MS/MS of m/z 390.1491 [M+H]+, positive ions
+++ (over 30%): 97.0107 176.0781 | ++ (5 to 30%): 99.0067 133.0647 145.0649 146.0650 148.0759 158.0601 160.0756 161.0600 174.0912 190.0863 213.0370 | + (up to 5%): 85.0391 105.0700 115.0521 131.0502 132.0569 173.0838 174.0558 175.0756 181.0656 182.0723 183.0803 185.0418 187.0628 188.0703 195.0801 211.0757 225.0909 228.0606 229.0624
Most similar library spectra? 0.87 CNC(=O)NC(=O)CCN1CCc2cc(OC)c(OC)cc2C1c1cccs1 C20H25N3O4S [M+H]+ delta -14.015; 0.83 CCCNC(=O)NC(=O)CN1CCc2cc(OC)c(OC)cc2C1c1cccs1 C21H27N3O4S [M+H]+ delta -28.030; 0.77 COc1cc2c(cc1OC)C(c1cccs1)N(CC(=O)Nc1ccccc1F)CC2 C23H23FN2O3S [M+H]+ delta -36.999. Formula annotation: C19H23N3O4S. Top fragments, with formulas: 213.0370 C13H9OS+; 190.0863 C11H12NO2+; 161.0600 C10H9O2+; 148.0759 C9H10NO+; 97.0107 C5H5S+. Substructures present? amide, imide, methoxy, tertiary amine, urea, benzene ring, thiophene. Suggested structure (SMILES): CNC(=O)NC(=O)CN1CCc2cc(OC)c(OC)cc2C1c1cccs1. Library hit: 1-{2-[6,7-dimethoxy-1-(thiophen-2-yl)-1,2,3,4-tetrahydroisoquinolin-2-yl]acetyl}-3-methylurea. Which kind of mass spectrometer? Bruker timsTOF Pro 2. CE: 60 eV. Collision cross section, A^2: 194.2.
